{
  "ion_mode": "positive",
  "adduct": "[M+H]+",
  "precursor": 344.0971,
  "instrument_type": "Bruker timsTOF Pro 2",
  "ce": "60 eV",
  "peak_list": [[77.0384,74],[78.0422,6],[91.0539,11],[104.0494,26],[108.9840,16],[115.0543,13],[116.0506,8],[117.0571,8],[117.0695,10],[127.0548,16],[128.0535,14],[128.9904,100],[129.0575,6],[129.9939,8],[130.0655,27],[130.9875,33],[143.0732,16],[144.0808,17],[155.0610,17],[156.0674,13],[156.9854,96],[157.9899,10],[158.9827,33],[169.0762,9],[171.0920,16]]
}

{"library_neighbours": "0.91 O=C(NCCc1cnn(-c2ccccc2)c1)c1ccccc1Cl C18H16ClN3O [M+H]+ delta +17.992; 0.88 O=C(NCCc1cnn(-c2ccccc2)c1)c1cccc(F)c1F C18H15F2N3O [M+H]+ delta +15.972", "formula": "C18H15ClFN3O", "precursor_ion": "C18H16ClFN3O+", "smiles": "O=C(NCCc1cnn(-c2ccccc2)c1)c1cc(Cl)ccc1F"}
